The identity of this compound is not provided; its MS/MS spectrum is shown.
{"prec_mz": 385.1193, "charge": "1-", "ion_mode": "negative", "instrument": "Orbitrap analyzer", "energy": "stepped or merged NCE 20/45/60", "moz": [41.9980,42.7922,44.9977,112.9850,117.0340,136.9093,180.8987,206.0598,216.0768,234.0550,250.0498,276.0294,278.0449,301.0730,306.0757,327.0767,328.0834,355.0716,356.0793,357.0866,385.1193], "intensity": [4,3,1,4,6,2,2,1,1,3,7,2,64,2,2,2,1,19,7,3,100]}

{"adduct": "[M-H]-", "neutral_mass": "386.1267", "precursor_ion": "C23H17N2O4-", "formula": "C23H18N2O4", "rdbe": "16", "class": "Phenylpropanoids and polyketides > Flavonoids", "smiles": "CCOc1ccccc1-c1cc(=O)c2ccc(NC(=O)c3ccncc3)cc2o1"}
